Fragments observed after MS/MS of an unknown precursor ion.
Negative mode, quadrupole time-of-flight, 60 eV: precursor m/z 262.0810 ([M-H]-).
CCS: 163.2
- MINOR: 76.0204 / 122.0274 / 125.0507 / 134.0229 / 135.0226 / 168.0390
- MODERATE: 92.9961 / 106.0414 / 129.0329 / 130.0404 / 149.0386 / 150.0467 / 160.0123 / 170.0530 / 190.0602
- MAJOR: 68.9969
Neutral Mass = 263.0882
Precursor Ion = C10H11F3N3O2-
Fragments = 190.0602 C7H7F3N3-; 170.0530 C7H6F2N3-; 150.0467 C7H5FN3-; 130.0404 C7H4N3-; 68.9969 CF3-
Formula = C10H12F3N3O2
Rdbe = 5
Groups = carboxylic acid, aniline nitrogen, pyrimidine, trifluoromethyl
Smiles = Cc1cc(C(F)(F)F)nc(N(C)CCC(=O)O)n1
